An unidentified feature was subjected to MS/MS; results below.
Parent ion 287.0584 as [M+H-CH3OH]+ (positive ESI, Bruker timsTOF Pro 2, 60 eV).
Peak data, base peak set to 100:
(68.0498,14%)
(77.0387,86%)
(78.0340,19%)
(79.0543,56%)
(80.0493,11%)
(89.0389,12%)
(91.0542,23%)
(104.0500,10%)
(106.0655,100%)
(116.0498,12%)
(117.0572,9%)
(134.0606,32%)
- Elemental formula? C16H15ClN2O3
- Which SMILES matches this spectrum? COC(=O)c1ccc(NCc2cccc(C(N)=O)c2)cc1Cl
